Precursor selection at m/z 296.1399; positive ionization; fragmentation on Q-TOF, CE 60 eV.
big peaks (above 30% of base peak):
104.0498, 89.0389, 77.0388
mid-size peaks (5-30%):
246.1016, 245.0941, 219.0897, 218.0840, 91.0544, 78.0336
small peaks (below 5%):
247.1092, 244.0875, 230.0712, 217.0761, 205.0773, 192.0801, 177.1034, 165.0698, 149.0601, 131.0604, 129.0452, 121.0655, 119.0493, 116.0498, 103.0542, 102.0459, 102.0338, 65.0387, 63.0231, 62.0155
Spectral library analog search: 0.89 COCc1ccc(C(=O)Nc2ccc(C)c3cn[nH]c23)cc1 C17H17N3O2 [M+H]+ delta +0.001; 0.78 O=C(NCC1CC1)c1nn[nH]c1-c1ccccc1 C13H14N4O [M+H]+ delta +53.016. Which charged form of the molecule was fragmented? [M+H]+. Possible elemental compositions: C11H23Cl2N5 (-1.4 ppm), C17H17N3O2 (+1.9 ppm), C10H22FN5S2 (+8.7 ppm); 23 CHNOPSFCl formulas within 10 ppm. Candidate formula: C17H17N3O2. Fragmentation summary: 246.1016 C16H12N3+, 245.0941 C16H11N3+, 244.0875 C16H10N3+, 121.0655 C8H9O+, 104.0498 C7H6N+, 91.0544 C7H7+, 89.0389 C7H5+, 77.0388 C6H5+. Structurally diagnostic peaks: 91.0544 = benzyl/tropylium; 77.0388 = phenyl. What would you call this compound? 3-(methoxymethyl)-N-(4-methyl-1H-indazol-7-yl)benzamide. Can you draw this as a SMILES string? COCc1cccc(C(=O)Nc2ccc(C)c3cn[nH]c23)c1.
